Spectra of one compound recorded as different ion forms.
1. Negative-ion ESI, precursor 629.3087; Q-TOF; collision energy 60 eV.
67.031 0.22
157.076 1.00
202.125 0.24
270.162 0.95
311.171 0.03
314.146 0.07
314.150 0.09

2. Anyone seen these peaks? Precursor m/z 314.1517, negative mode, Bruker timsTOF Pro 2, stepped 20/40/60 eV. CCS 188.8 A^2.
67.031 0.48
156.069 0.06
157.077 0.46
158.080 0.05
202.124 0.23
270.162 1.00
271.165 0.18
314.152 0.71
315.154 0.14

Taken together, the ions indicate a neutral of 315.1580 from 629.3087 as [2M-H]-; 315.1590 from 314.1517 as [M-H]-.
Q: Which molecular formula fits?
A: C17H21N3O3
Q: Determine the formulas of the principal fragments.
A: from the [M-H]- precursor, 270.162 C16H20N3O-; 202.124 C13H16NO-; 157.077 C10H9N2-; 156.069 C10H8N2-; 67.031 C3H3N2-
Q: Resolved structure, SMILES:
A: CC(C)CC(NC(=O)c1ccc(Cn2ccnc2)cc1)C(=O)O
